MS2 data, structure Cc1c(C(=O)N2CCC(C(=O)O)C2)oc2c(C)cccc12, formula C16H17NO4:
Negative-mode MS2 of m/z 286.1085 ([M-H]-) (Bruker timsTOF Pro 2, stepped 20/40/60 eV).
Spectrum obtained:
- (117.070,29)
- (145.066,100)
- (242.120,36)
- (286.108,50)
